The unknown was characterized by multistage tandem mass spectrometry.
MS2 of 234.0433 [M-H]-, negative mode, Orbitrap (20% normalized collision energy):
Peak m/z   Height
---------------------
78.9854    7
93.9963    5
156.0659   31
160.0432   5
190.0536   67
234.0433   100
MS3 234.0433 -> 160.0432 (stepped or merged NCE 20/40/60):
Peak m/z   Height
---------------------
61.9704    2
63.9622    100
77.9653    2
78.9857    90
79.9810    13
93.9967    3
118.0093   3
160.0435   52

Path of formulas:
C8H12NO5S- -(C2H2O3)-> C6H10NO2S-
{"formula": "C8H13NO5S", "smiles": "C12COCC1(C(=O)O)CN(S(C)(=O)=O)C2"}
